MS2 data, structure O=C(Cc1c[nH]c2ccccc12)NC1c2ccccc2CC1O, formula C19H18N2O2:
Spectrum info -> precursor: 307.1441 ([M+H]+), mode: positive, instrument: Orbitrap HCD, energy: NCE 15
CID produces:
(130.0651, 0.49) / (133.0648, 0.28) / (158.0600, 0.12) / (175.0867, 1.00) / (244.1123, 0.04) / (262.1229, 0.02) / (289.1340, 0.05) / (307.1438, 0.06).
